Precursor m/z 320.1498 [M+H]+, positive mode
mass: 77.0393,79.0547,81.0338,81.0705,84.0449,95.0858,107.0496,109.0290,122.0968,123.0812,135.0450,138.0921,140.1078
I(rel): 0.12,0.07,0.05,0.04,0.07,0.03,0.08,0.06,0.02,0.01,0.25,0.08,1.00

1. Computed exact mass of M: 319.1420
2. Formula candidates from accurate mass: C10H21N7O3S (-0.4 ppm), C12H24F3NO3S (-1.2 ppm), C17H21NO5 (+1.7 ppm); 35 CHNOPSFCl formulas within 10 ppm
3. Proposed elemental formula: C17H21NO5
4. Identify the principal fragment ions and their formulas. 140.1078 C8H14NO+, 138.0921 C8H12NO+, 135.0450 C8H7O2+, 107.0496 C7H7O+, 77.0393 C6H5+
5. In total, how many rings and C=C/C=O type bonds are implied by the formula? 8
6. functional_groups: carboxylic acid, amide, benzene ring, piperidine
7. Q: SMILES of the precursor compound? O=C(O)CCC1CCCCN1C(=O)C1COc2ccccc2O1
8. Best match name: 3-[1-(2,3-dihydro-1,4-benzodioxine-2-carbonyl)piperidin-2-yl]propanoic acid
9. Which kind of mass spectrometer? Bruker timsTOF Pro 2
10. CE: 60 eV
11. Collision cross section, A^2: 169.4
